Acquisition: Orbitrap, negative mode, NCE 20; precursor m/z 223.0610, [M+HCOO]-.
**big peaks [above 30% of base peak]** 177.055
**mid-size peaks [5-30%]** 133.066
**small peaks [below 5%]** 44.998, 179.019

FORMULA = C10H10O3
GROUPS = carboxylic acid, phenol, benzene ring
SMILES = O=C(O)C1CC1c1cccc(O)c1
